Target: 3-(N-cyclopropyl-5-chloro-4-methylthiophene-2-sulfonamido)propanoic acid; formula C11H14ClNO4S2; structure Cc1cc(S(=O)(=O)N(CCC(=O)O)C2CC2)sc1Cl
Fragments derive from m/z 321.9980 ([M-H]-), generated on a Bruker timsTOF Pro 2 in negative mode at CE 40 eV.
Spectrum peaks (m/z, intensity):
mass/charge,int,label
249.9772,48,C8H9ClNO2S2-
214.0006,8,C8H8NO2S2-
194.9346,22,C5H4ClO2S2-
150.0379,2,
130.9727,100,C5H4ClS-
117.9972,2,C3H4NO2S-
97.0122,4,C5H5S-
64.9707,2,HO2S-
